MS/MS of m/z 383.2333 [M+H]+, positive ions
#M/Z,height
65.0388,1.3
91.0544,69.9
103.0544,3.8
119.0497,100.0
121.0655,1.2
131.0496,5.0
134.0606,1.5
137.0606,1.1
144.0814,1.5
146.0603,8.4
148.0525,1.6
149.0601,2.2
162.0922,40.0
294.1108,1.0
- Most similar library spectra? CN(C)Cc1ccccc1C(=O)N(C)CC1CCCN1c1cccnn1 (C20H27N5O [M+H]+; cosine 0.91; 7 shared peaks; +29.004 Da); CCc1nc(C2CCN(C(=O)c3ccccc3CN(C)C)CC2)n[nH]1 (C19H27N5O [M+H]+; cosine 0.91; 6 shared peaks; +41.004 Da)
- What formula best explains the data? C23H30N2O3
- Which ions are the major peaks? 162.0922 C10H12NO+, 146.0603 C9H8NO+, 131.0496 C9H7O+, 119.0497 C8H7O+, 91.0544 C7H7+
- SMILES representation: CCOc1cc2c(cc1OCC)CN(C(=O)c1ccccc1CN(C)C)CC2
- Instrument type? Bruker timsTOF Pro 2
- Energy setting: 60 eV
- CCS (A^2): 200.8
